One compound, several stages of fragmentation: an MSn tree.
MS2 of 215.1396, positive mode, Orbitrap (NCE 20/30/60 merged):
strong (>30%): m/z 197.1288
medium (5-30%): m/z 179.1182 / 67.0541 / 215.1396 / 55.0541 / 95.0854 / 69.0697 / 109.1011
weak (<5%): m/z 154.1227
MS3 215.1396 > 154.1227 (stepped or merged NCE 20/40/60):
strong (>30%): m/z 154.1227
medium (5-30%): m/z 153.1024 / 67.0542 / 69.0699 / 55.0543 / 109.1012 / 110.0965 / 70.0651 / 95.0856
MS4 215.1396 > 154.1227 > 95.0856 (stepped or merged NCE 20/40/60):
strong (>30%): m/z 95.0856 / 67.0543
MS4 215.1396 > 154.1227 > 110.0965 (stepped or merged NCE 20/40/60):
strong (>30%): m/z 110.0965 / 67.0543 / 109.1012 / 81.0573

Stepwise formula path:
C10H19N2O3+ -(CH3NO2)-> C9H16NO+ -(C2H5NO)-> C7H11+
C10H19N2O3+ -(CH3NO2)-> C9H16NO+ -(C2H4O)-> C7H12N+
{"adduct": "[M+H]+", "formula": "C10H18N2O3", "smiles": "CC1NC(=O)NC1CCCCCC(=O)O", "name": "d-Desthiobiotin", "main_family": "Enterobacteriaceae"}
